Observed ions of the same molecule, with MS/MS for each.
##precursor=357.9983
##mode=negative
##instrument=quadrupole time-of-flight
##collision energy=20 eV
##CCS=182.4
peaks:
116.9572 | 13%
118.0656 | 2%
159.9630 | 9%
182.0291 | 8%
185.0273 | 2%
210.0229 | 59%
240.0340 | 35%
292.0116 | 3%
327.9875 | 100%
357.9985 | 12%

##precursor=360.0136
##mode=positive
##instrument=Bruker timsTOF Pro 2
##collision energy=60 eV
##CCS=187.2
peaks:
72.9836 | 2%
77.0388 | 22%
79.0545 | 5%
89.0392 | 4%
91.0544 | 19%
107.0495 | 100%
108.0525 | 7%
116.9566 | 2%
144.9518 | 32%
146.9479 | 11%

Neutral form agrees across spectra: 359.0056 from 357.9983 as [M-H]-; 359.0063 from 360.0136 as [M+H]+.
Chemical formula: C14H14ClNO4S2
Q: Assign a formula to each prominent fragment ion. from the [M+H]+ precursor, 144.9518 C5H2ClOS+; 91.0544 C7H7+; 89.0392 C7H5+; 79.0545 C6H7+; 77.0388 C6H5+
Suggested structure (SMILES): O=C(NCc1ccc(S(=O)(=O)CCO)cc1)c1ccc(Cl)s1
